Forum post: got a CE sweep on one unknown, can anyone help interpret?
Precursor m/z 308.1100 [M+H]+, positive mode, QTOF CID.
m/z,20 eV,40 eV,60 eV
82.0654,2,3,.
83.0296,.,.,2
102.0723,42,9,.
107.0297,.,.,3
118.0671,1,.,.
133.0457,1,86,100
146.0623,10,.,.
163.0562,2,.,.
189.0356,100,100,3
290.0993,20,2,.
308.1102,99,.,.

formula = C16H15F2NO3
name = [(2S,4S)-4-fluoro-1-[5-(2-fluorophenyl)furan-2-carbonyl]pyrrolidin-2-yl]methanol
smiles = C(O)C1CC(F)CN1C(=O)c1ccc(-c2ccccc2F)o1
